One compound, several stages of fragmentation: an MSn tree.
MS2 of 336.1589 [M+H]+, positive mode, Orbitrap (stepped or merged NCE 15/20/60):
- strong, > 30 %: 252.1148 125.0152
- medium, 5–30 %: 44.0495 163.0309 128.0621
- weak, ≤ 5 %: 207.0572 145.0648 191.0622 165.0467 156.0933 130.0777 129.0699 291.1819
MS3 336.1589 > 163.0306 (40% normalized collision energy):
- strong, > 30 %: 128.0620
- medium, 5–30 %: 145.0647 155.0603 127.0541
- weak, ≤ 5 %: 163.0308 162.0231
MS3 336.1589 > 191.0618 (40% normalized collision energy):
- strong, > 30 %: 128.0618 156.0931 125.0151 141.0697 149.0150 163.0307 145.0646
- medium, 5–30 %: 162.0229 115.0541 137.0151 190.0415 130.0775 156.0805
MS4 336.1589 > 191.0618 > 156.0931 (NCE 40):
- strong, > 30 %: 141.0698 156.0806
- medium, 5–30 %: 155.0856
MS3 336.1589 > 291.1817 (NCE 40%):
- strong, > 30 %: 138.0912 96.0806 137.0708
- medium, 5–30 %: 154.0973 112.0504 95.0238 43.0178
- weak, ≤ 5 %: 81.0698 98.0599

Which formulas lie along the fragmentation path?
C16H23ClN5O+ -(C6H15N5O)-> C10H8Cl+
C16H23ClN5O+ -(C4H11N5O)-> C12H12Cl+ -(Cl)-> C12H12+
Question: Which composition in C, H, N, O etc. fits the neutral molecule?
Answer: C16H22ClN5O
Question: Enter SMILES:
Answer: c1(C(C)NCC2(c3ccc(Cl)cc3)CCOCC2)nnnn1C
